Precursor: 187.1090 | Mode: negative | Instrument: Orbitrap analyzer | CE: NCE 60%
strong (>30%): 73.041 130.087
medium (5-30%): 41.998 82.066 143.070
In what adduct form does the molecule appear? [M-H]-. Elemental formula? C8H16N2O3. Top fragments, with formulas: 130.087 C6H12NO2-; 73.041 C2H5N2O-; 41.998 CNO-. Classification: Organic acids and derivatives > Carboxylic acids and derivatives. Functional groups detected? carboxylic acid, amide, primary amine. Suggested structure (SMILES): CC(C)CC(NC(=O)CN)C(=O)O. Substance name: Glycyl-L-leucine.
